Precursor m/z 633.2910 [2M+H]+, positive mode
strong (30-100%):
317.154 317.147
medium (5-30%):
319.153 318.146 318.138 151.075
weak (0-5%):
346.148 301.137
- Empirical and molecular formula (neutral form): C17H20N2O4
- Can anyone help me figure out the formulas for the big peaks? 151.075 C9H11O2+
- Which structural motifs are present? amide; methoxy; benzene ring; pyridine
- Structure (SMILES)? COc1ccc(CN(C)C(=O)c2ccn(C)c(=O)c2)c(OC)c1
- What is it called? N-[(2,4-dimethoxyphenyl)methyl]-N,1-dimethyl-2-oxo-1,2-dihydropyridine-4-carboxamide
- Instrument: Bruker timsTOF Pro 2
- Collision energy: 20 eV
- Collision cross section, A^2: 238.6
